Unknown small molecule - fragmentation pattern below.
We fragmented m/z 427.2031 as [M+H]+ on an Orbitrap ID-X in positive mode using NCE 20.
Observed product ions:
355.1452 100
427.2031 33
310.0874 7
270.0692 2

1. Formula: C20H26N8OS
2. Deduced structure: CCN(Cc1cc(Nc2nc(C)cn3c(-c4cn[nH]c4)cnc23)sn1)C(C)(C)CO
